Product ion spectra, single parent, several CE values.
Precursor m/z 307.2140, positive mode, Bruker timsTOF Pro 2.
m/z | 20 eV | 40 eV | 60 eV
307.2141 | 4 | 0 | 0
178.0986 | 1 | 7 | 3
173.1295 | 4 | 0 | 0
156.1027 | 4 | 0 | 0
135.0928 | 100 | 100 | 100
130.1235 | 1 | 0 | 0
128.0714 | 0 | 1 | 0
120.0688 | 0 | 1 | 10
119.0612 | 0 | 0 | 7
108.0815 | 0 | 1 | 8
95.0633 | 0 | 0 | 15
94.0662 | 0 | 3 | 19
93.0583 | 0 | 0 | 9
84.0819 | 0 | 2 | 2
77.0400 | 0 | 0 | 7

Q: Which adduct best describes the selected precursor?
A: [M+H]+
Q: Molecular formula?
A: C16H26N4O2
Q: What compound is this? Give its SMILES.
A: C1(NC(=O)N2CCCC(OCC)C2)CCCc2c1cnn2C
